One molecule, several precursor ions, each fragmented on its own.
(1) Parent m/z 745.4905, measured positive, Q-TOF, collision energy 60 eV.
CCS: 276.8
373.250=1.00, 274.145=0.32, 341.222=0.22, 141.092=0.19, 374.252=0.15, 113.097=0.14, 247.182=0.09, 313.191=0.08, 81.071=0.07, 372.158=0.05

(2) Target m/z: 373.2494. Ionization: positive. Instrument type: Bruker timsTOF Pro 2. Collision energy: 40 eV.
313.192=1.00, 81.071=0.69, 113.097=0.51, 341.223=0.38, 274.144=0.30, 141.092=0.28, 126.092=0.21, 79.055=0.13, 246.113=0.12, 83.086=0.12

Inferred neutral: 372.2416 from 745.4905 as [2M+H]+, 372.2421 from 373.2494 as [M+H]+
FORMULA	C22H32N2O3
FRAGMENTS	from the [2M+H]+ precursor, 373.250 C22H33N2O3+, 341.222 C21H29N2O2+, 274.145 C16H20NO3+, 141.092 C8H13O2+, 113.097 C7H13O+
SMILES	COCCC1(C(=O)Nc2ccc(C(=O)N3CCCCC3C)cc2C)CCC1
